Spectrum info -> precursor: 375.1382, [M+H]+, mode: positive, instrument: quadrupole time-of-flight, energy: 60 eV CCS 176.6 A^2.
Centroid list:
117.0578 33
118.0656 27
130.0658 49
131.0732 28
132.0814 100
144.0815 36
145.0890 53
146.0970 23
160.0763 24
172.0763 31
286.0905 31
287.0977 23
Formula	C19H22N2O4S
Smiles	CS(=O)(=O)c1cccc(OCCN2CCCc3c(C(N)=O)cccc32)c1
